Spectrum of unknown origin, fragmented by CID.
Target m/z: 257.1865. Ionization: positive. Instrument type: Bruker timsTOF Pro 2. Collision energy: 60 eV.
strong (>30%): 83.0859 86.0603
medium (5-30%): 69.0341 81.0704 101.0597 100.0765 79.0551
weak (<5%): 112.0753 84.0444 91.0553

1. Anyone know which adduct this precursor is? [M+H]+
2. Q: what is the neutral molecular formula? C13H24N2O3
3. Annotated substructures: ester; methoxy; urea
4. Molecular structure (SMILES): COC(=O)CCCNC(=O)N(C)C1CCCCC1
